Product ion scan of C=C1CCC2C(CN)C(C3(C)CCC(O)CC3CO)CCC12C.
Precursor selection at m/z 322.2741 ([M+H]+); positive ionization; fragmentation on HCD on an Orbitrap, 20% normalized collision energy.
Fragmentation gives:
95.086	8 <C7H11+>
107.086	6 <C8H11+>
149.133	4 <C11H17+>
161.132	5 <C12H17+>
163.148	5 <C12H19+>
286.253	5 <C20H32N+>
304.264	76 <C20H34NO+>
322.274	100 <C20H36NO2+>
